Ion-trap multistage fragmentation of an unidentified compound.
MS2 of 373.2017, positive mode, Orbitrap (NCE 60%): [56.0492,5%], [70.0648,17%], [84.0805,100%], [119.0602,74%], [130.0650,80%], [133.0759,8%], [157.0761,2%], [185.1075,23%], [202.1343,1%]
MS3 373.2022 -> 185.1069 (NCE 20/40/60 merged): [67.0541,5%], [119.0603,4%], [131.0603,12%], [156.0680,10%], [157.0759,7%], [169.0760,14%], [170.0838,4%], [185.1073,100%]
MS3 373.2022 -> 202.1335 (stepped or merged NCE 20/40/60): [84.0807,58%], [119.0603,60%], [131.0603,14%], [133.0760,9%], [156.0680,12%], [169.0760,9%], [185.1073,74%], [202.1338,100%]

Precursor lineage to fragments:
C23H25N4O+ -(C11H12N2O)-> C12H13N2+
C23H25N4O+ -(C11H9NO)-> C12H16N3+
adduct: [M+H]+
formula: C23H24N4O
smiles: O=C(CCn1ccc2ccccc21)N1CCCCC1c1nc2ccccc2[nH]1
